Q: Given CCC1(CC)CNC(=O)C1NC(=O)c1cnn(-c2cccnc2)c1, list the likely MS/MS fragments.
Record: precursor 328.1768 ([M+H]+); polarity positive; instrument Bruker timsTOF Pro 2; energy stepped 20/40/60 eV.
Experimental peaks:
# strong
172.0517 271.1563 328.1784
# medium
117.0462 140.1079 310.1671
# weak
144.0567
